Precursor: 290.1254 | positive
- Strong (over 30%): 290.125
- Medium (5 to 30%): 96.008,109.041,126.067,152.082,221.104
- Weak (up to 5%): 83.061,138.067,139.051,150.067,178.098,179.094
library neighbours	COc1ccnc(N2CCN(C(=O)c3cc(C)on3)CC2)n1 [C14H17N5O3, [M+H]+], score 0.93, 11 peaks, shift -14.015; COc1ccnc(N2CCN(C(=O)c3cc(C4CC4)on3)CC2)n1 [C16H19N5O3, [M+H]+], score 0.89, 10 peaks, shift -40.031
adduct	[M+H]+
candidate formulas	C10H16FN5O4 (-1.8 ppm), C12H23Cl2F2N (+1.9 ppm), C13H15N5O3 (+2.2 ppm), C8H15F4N5O2 (+6.7 ppm), C8H21FN3O5P (-7.5 ppm); 26 CHNOPSFCl formulas within 10 ppm
formula	C13H15N5O3
fragments	221.104 C10H13N4O2+, 179.094 C8H11N4O+, 178.098 C9H12N3O+, 152.082 C7H10N3O+, 139.051 C6H7N2O2+, 126.067 C5H8N3O+, 109.041 C5H5N2O+, 96.008 C4H2NO2+
smiles	COc1ccnc(N2CCN(C(=O)c3ccon3)CC2)n1
instrument	Bruker timsTOF Pro 2
collision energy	20/40/60 eV combined
ccs	161.2
